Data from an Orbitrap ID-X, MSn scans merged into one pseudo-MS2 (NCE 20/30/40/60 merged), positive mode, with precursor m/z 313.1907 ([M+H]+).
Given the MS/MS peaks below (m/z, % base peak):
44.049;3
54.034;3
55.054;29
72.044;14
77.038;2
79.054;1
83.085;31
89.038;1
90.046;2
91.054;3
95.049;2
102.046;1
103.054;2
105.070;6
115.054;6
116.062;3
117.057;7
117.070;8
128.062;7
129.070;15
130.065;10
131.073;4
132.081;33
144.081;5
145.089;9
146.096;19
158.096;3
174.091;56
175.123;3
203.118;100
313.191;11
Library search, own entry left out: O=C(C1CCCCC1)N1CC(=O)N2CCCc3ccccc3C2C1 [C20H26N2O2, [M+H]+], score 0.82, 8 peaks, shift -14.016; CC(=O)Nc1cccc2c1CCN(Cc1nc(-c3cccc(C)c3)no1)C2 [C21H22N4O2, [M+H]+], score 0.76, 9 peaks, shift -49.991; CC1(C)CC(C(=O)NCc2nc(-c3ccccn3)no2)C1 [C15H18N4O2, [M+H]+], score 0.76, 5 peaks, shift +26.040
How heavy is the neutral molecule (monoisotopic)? 312.1838
From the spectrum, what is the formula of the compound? C19H24N2O2
Major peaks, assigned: 203.118 C12H15N2O+, 174.091 C11H12NO+, 146.096 C10H12N+, 132.081 C9H10N+, 129.070 C10H9+, 83.085 C6H11+, 72.044 C3H6NO+, 55.054 C4H7+
Compound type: Tetrahydroisoquinolines
Name: Praziquantel
Inferred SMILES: O=C(C1CCCCC1)N1CC(=O)N2CCc3ccccc3C2C1
